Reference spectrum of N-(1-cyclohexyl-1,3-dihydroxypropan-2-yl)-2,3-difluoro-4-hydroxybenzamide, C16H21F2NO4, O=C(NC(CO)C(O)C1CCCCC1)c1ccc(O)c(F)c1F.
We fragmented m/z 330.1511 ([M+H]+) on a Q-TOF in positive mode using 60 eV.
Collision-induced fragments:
(67.055; 5)(C5H7+) (75.005; 4) (77.039; 10)(C6H5+) (79.055; 15)(C6H7+) (81.070; 2)(C6H9+) (91.055; 4)(C7H7+) (93.070; 9)(C7H9+) (95.086; 4)(C7H11+) (101.020; 55)(C5H3F2+) (129.015; 23)(C6H3F2O+) (143.031; 4)(C7H5F2O+) (157.010; 100)(C7H3F2O2+)
CCS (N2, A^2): 175.4
